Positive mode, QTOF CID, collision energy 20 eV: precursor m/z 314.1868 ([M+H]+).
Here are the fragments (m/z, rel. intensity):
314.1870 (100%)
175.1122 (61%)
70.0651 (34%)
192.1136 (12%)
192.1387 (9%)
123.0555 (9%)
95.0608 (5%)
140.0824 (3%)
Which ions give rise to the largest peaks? 192.1387 C12H18NO+; 192.1136 C10H14N3O+; 175.1122 C12H15O+; 140.0824 C6H10N3O+; 123.0555 C6H7N2O+; 95.0608 C5H7N2+; 70.0651 C4H8N+. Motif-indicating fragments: 70.0651 = pyrrolinium (proline/pyrrolidine immonium). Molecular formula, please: C18H23N3O2. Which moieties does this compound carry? amide, methoxy, benzene ring, pyrrolidine, pyrazole. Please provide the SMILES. c1c(CC(=O)N2CCCC2c2ccc(OC)c(C)c2)cnn1C.
